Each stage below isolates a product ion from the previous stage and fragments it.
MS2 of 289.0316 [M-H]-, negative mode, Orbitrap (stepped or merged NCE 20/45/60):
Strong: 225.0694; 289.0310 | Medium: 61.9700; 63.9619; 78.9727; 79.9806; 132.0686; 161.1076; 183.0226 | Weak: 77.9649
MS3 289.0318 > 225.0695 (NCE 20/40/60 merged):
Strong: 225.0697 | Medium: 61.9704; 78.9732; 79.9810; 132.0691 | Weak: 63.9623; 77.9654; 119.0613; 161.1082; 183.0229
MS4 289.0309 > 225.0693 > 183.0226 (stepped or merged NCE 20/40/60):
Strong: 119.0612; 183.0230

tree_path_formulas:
C10H13N2O4S2- -(O2S)-> C10H13N2O2S- -(C3H6)-> C7H7N2O2S-
Question: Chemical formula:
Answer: C10H14N2O4S2
Question: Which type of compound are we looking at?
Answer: Sulfanilides
Question: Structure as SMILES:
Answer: S(N)(=O)(=O)c1ccc(N2CCCCS2(=O)=O)cc1
Question: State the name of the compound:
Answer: sultiame
